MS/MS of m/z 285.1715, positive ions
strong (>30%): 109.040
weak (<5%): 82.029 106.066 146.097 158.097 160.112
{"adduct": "[M+H]+", "candidate_formulas": "C16H20N4O (+1.8 ppm), C13H21FN4O2 (-2.2 ppm), C13H26F2O2S (+7.3 ppm), C12H26ClFN2O2 (-8.7 ppm), C10H25ClN4O3 (+9.5 ppm); 16 CHNOPSFCl formulas within 10 ppm", "formula": "C16H20N4O", "fragments": "109.040 C5H5N2O+", "smiles": "Cn1cc(C(=O)NCC2CCN(c3ccccc3)C2)cn1", "instrument": "Bruker timsTOF Pro 2", "collision_energy": "40 eV", "ccs": "167.3"}
